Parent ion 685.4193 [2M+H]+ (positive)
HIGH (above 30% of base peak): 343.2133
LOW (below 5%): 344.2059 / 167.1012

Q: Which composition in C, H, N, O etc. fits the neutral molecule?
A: C19H26N4O2
Q: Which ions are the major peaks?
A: 343.2133 C19H27N4O2+
Q: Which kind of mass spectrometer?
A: Bruker timsTOF Pro 2
Q: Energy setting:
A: 20 eV
Q: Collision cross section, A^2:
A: 267.4
